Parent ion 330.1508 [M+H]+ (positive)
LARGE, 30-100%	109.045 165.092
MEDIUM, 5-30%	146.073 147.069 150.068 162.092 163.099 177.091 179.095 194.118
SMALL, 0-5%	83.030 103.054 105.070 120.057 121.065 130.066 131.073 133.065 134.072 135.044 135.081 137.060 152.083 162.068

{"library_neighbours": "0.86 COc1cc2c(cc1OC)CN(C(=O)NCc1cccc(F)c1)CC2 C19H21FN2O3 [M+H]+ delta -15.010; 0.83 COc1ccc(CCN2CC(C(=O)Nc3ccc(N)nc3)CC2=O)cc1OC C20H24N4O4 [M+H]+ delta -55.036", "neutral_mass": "329.1427", "formula": "C19H20FNO3", "diagnostic_ions": "121.065 = methoxybenzyl; 109.045 = fluorobenzyl", "name": "1-(6,7-dimethoxy-1,2,3,4-tetrahydroisoquinolin-2-yl)-2-(4-fluorophenyl)ethan-1-one", "smiles": "COc1cc2c(cc1OC)CN(C(=O)Cc1ccc(F)cc1)CC2", "instrument": "Bruker timsTOF Pro 2", "collision_energy": "40 eV", "ccs": "182.4"}
